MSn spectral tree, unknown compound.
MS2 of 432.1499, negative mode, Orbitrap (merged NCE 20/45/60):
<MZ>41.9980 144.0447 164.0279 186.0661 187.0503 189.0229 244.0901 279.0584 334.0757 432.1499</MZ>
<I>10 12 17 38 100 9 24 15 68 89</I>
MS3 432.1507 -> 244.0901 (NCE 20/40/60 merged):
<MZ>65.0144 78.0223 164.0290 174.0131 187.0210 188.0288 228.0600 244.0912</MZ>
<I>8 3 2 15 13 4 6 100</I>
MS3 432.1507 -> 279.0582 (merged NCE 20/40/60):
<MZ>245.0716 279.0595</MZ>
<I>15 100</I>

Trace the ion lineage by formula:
C23H22N5O2S- -(C10H8N2O2)-> C13H14N3S-
adduct	[M-H]-
formula	C23H23N5O2S
smiles	CC(C)(C)CC(=O)Nc1cc(-c2cccs2)nn1-c1nc(=O)cc(-c2ccccc2)[nH]1
